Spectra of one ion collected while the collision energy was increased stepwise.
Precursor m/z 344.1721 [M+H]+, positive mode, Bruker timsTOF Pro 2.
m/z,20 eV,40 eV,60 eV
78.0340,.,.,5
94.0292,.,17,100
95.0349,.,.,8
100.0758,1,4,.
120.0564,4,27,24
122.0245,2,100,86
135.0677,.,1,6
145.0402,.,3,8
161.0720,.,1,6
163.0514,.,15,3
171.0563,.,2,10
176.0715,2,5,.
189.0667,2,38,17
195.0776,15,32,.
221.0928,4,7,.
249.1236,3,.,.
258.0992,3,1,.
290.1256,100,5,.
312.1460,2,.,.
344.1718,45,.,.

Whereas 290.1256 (C13H16N5O3+) is the most intense fragment under gentle conditions, 94.0292 (C5H4NO+) prevails under harsh ones.
{"formula": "C17H21N5O3", "smiles": "N1(C(=O)c2ccnc(OC3CCC3)c2)CC(OC)CC1c1ncn[nH]1"}
